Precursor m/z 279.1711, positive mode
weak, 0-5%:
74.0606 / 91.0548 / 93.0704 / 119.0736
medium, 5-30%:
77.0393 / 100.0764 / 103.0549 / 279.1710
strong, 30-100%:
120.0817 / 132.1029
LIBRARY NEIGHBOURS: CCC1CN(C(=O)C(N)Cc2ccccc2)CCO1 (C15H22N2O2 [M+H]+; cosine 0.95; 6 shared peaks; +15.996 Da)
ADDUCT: [M+H]+
CANDIDATE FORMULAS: C15H22N2O3 (+2.8 ppm), C13H24F2N2S (+3.6 ppm), C14H27ClO3 (-3.8 ppm); 13 CHNOPSFCl formulas within 10 ppm
FORMULA: C15H22N2O3
PRECURSOR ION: C15H23N2O3+
SMILES: COCC1CN(C(=O)C(N)Cc2ccccc2)CCO1
INSTRUMENT: Bruker timsTOF Pro 2
COLLISION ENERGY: 20/40/60 eV combined
CCS: 167.5
